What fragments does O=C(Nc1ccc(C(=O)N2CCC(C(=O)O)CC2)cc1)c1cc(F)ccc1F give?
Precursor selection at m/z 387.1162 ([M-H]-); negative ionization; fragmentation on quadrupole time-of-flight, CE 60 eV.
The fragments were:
mz=73.009 int=11 C6H- / mz=93.015 int=100 C6H2F- / mz=113.021 int=41 C6H3F2- / mz=118.030 int=19 C7H4NO- / mz=128.072 int=2 C6H10NO2- / mz=211.043 int=8
Collision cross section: 200.5
